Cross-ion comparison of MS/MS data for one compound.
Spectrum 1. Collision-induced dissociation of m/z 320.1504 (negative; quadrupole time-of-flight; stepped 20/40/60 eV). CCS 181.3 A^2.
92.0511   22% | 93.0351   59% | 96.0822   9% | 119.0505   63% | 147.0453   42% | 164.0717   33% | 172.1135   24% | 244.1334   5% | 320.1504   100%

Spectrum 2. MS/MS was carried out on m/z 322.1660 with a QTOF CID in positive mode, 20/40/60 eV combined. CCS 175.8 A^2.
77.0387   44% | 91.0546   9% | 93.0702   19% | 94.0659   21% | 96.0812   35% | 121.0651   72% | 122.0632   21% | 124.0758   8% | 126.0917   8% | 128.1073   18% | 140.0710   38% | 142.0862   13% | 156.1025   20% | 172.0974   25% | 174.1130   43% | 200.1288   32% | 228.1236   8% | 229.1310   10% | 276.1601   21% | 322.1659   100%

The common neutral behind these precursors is 321.1577 from 320.1504 as [M-H]-; 321.1587 from 322.1660 as [M+H]+.
Q: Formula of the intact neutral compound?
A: C17H23NO5
Q: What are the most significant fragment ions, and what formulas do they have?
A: from the [M+H]+ precursor, 174.1130 C8H16NO3+, 140.0710 C7H10NO2+, 121.0651 C8H9O+, 96.0812 C6H10N+, 77.0387 C6H5+
Q: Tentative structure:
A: c1ccccc1OC(C)C(=O)N1CCC(COC)(C(=O)O)CC1
Q: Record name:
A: 4-(methoxymethyl)-1-(2-phenoxypropanoyl)piperidine-4-carboxylic acid
